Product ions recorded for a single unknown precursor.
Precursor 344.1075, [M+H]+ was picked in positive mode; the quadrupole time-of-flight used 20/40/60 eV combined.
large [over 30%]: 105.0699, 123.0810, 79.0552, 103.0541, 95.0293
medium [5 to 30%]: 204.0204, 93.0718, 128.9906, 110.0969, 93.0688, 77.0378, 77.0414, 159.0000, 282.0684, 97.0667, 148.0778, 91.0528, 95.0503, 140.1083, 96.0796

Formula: C16H19ClFNO4
Name: 2-(4-chloro-3-fluorophenoxy)-N-[(1R,3R)-3-hydroxy-7-oxaspiro[3.5]nonan-1-yl]acetamide
Smiles: O=C(COc1ccc(Cl)c(F)c1)NC1CC(O)C12CCOCC2
